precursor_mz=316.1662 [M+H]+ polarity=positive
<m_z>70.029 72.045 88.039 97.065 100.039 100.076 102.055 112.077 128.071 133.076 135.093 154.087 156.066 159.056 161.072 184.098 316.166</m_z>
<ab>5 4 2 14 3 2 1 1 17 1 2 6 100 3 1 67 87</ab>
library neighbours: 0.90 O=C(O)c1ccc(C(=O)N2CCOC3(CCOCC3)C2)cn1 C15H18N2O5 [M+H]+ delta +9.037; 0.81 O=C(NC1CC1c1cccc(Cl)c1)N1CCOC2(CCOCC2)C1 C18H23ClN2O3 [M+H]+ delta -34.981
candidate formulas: C14H22FN3O4 (-1.6 ppm), C17H21N3O3 (+2.0 ppm), C15H20F3N3O (+9.8 ppm); 34 CHNOPSFCl formulas within 10 ppm
formula: C17H21N3O3
precursor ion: C17H22N3O3+
smiles: Cc1ccc(-c2noc(N3CCOC4(CCOCC4)C3)n2)cc1
instrument: Bruker timsTOF Pro 2
collision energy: 20 eV
ccs: 178.4
